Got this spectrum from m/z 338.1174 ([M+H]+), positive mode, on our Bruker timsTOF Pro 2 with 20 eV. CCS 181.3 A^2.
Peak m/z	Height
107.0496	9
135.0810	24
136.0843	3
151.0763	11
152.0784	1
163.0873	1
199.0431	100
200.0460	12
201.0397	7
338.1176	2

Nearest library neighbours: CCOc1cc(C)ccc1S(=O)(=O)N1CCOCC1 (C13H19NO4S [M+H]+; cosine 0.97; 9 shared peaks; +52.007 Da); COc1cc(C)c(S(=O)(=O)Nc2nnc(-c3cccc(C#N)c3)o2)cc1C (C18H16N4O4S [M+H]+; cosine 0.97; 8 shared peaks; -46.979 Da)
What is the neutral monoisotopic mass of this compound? 337.1096
Predicted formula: C15H19N3O4S
Fragment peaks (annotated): 199.0431 C9H11O3S+, 135.0810 C9H11O+, 107.0496 C7H7O+
Which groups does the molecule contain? sulfonamide, benzene ring
Structure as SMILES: N(Cc1nc(C2CC2)no1)S(=O)(=O)c1ccc(OCC)cc1C
